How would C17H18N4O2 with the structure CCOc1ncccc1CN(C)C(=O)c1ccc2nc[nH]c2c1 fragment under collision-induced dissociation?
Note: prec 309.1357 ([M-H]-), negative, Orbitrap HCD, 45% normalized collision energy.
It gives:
     mass    Int. %       ion
-----------------------------
 116.0374       6.1   C7H4N2-
 117.0452      11.1   C7H5N2-
 172.0509      31.1  C9H6N3O-
 174.0663     100.0  C9H8N3O-
 202.0977       5.7
 279.0880       2.2 C15H11N4O2-
 309.1348      22.1 C17H17N4O2-
